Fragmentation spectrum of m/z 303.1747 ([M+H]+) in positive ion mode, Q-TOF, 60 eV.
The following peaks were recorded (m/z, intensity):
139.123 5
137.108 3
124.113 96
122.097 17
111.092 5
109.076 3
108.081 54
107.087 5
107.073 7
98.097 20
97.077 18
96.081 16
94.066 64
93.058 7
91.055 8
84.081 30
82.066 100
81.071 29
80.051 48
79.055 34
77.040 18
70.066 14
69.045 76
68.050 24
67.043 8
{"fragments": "124.113 C8H14N+; 108.081 C7H10N+; 94.066 C6H8N+; 82.066 C5H8N+; 80.051 C5H6N+", "formula": "C14H26N2O3S", "rdbe": "3", "name": "N-(1-cyclopropyl-4-methylpyrrolidin-3-yl)-1-(oxan-4-yl)methanesulfonamide", "smiles": "CC1CN(C2CC2)CC1NS(=O)(=O)CC1CCOCC1"}
